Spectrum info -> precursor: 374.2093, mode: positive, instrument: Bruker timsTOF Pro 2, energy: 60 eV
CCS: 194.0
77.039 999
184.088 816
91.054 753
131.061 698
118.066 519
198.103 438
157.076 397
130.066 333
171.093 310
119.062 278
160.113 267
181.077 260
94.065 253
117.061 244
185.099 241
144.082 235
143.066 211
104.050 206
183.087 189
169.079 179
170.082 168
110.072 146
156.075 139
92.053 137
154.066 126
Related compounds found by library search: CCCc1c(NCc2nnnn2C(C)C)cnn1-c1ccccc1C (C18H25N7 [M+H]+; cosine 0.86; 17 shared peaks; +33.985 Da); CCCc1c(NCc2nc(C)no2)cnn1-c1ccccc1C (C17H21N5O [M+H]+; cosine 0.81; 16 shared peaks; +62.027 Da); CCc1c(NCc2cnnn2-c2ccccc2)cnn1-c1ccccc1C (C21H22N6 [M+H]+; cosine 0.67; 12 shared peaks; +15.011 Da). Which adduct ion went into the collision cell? [M+H]+. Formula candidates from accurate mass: C21H23N7 (+1.4 ppm), C15H33F2N3OS2 (-3.5 ppm), C20H27N3O4 (+5.0 ppm), C12H26F3N7O3 (-7.8 ppm); 54 CHNOPSFCl formulas within 10 ppm. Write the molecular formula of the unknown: C21H23N7. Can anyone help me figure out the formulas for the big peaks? 184.088 C11H10N3+, 91.054 C7H7+, 77.039 C6H5+. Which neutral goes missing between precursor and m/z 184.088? C10H14N4. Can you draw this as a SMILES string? CCCc1c(NCc2nnnn2-c2ccccc2)cnn1-c1ccccc1C.
